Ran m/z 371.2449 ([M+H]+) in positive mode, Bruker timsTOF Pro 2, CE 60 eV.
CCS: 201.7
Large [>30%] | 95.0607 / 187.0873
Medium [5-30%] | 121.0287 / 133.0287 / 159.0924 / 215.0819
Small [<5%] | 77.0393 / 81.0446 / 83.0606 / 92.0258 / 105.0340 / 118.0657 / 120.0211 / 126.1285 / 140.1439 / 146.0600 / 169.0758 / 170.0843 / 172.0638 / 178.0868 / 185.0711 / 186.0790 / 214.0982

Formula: C21H30N4O2
Groups: amide, tertiary amine, benzene ring, piperidine, imidazole
Smiles: CC1CCCN(C(C)CNC(=O)c2ccc(OCc3nccn3C)cc2)C1
Name: 4-[(1-methyl-1H-imidazol-2-yl)methoxy]-N-[2-(3-methylpiperidin-1-yl)propyl]benzamide
